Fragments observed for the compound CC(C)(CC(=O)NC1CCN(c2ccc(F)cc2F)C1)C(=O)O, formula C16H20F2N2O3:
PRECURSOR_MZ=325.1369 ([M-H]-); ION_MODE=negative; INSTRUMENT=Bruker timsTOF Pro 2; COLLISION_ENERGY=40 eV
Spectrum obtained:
strong (>30%): 292.1026 [C15H14F2N2O2-]
medium (5-30%): 109.0289 [C6H5O2-] 307.1264 [C16H17F2N2O2-] 140.1078 [C8H14NO-] 149.0525 [C8H6FN2-] 100.0761 [C5H10NO-] 126.0558 [C6H8NO2-] 177.0829 [C10H10FN2-] 281.1473 [C15H19F2N2O-] 99.0805 83.0497 [C5H7O-]
weak (<5%): 152.0320 [C8H4F2N-]
